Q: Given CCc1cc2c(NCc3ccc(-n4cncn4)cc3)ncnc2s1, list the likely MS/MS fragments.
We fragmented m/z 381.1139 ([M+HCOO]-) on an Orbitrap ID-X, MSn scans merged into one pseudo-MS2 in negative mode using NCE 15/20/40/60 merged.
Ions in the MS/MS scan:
(44.9977,5)  (68.0248,5)(C2H2N3-)  (117.0452,9)  (136.0216,2)  (144.0560,8)  (150.0246,4)(C7H6N2S-)  (163.0328,3)(C8H7N2S-)  (176.0277,2)(C8H6N3S-)  (335.1083,100)
